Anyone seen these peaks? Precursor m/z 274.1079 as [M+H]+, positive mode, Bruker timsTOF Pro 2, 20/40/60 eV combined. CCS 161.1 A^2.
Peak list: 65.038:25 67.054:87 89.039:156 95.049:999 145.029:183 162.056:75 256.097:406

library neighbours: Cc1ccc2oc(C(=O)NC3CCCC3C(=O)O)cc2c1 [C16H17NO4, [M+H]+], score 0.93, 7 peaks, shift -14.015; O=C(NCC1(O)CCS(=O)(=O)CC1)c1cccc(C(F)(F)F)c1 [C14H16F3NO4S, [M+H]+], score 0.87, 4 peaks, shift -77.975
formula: C15H15NO4
groups: carboxylic acid, amide, benzene ring, furan
smiles: O=C(NC1CCCC1C(=O)O)c1cc2ccccc2o1
